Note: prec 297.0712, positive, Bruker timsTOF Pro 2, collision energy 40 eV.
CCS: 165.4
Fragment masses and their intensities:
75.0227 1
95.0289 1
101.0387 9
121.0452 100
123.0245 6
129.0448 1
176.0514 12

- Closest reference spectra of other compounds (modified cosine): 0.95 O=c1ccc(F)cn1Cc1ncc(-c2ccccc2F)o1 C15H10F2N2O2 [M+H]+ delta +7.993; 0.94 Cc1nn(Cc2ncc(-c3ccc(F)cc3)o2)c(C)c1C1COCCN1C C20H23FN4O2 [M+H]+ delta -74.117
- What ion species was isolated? [M+H]+
- Which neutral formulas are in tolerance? C13H13FN2O3S (+2.8 ppm), C8H14ClFN6OS (+5.7 ppm), C13H8N6O3 (-6.3 ppm), C16H12N2O2S (+6.7 ppm), C7H16Cl2F2N4O2 (+7.0 ppm); 60 CHNOPSFCl formulas within 10 ppm
- Which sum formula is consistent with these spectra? C13H13FN2O3S
- What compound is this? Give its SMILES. O=S1(=O)CCCN1Cc1ncc(-c2cccc(F)c2)o1
